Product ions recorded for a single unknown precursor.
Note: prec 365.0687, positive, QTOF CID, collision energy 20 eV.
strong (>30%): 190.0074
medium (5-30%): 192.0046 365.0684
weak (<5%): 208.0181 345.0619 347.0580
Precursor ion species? [M+H]+. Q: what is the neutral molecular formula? C16H11F3N4OS. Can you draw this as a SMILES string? Cc1ccc(NC(=O)c2csc(-c3cnccn3)n2)cc1C(F)(F)F.
